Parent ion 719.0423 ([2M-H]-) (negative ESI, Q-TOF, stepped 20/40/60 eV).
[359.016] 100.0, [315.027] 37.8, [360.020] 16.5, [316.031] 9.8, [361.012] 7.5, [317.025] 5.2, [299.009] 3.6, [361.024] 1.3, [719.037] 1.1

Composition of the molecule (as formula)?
C16H12N2O4S2
Fragmentation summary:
359.016 C16H11N2O4S2-
Note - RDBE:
12
